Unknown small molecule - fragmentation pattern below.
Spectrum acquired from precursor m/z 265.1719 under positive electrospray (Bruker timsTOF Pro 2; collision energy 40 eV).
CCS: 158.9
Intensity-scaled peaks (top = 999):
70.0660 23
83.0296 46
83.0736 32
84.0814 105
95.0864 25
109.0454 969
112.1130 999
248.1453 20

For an [M+H]+ ion, the uncharged species has mass 265.1719 - 1.0073 = 264.1646 Da.
Elemental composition C15H21FN2O (+3.1 ppm, RDBE 6), picked from 10 formulas within 10 ppm.
Taking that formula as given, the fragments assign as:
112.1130 C7H14N+, loss of C8H8FNO
109.0454 C7H6F+, loss of C8H16N2O; fluorobenzyl
84.0814 C5H10N+, loss of C10H12FNO; tetrahydropyridinium (piperidine type)
83.0736 C5H9N+, loss of C10H13FNO
Cleaved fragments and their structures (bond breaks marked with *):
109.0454 *Cc1cccc(F)c1
83.0736 *C1CCCN(*)C1
Our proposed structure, CC(N)C1CCCN(C(=O)Cc2cccc(F)c2)C1, matches the formula C15H21FN2O.
